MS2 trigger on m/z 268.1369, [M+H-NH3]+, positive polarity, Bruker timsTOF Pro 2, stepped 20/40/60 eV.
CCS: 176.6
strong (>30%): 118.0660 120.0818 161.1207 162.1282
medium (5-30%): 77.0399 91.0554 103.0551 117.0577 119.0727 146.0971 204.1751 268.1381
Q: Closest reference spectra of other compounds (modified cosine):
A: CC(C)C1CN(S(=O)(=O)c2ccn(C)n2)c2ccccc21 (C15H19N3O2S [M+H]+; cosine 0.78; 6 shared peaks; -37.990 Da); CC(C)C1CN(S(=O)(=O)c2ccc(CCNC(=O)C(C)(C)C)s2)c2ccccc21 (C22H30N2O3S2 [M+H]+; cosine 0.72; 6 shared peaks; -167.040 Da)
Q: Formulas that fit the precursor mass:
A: C12H18F2N6 (+0.3 ppm), C14H24N2O2S (+1.1 ppm), C13H26ClFO3 (+2.5 ppm); 21 CHNOPSFCl formulas within 10 ppm
Q: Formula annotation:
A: C14H24N2O2S
Q: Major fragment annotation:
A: 162.1282 C11H16N+, 161.1207 C11H15N+, 146.0971 C10H12N+, 120.0818 C8H10N+, 118.0660 C8H8N+, 103.0551 C8H7+, 91.0554 C7H7+, 77.0399 C6H5+
Q: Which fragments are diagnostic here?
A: 91.0554 = benzyl/tropylium; 77.0399 = phenyl
Q: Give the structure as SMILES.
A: CCCS(=O)(=O)NCC(N)c1ccc(C(C)C)cc1
Q: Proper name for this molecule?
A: N-{2-amino-2-[4-(propan-2-yl)phenyl]ethyl}propane-1-sulfonamide
